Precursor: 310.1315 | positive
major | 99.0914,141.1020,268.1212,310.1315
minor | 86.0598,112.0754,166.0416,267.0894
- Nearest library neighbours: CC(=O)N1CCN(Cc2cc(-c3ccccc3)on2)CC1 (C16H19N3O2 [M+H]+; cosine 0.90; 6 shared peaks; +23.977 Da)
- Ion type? [M+H]+
- Which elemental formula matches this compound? C15H20ClN3O2
- Can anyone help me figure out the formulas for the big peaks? 268.1212 C13H19ClN3O+, 141.1020 C7H13N2O+, 99.0914 C5H11N2+
- rdbe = 7
- What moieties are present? amide, tertiary amine, benzene ring, piperazine, aryl chloride
- Annotation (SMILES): CC(=O)N1CCN(CC(=O)Nc2cc(Cl)ccc2C)CC1
- What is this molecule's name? 2-(4-acetylpiperazin-1-yl)-N-(5-chloro-2-methylphenyl)acetamide
- Instrument: Orbitrap ID-X
- Collision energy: NCE 20%
